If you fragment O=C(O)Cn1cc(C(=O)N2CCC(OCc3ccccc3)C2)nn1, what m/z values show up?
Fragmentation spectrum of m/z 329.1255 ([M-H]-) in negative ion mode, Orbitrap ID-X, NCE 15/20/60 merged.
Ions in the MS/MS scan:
41.9981 8 CNO-
66.0344 3 C4H4N-
81.0215 6
82.0293 9 C4H4NO-
97.0403 4
107.0498 99 C7H7O-
147.0559 2
149.0715 100
151.0395 2
151.0871 22
179.0820 3
181.0726 16 C7H9N4O2-
257.1290 24
329.1251 39 C16H17N4O4-
